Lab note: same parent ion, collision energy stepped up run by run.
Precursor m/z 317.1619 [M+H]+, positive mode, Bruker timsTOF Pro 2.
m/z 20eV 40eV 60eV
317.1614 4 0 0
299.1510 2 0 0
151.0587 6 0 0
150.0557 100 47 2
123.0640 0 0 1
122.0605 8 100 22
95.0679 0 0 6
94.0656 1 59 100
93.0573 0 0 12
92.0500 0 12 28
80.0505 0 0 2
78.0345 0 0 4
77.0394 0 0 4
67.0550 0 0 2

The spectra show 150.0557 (C8H8NO2+) as the strongest signal at low energy, with 94.0656 (C6H8N+) taking its place at high energy.
Q: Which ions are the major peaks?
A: 150.0557 C8H8NO2+, 122.0605 C7H8NO+, 94.0656 C6H8N+, 93.0573 C6H7N+, 92.0500 C6H6N+
Q: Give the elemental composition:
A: C16H20N4O3
Q: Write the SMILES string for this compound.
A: Cc1ccn(CC(=O)NC2CCOC2c2ccnn2C)c(=O)c1
